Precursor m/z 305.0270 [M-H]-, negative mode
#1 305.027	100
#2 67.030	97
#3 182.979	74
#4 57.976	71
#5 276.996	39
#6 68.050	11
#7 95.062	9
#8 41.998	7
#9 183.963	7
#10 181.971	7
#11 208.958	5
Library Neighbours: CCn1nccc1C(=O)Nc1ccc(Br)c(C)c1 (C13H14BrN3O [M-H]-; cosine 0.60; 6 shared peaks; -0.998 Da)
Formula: C13H11ClN4OS
Neutral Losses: C2H4 (ethylene) to 276.996
Diagnostic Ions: 41.998 = cyanate
Smiles: CCn1nccc1C(=O)Nc1nc2c(Cl)cccc2s1
Instrument: Orbitrap ID-X
Collision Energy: NCE 45
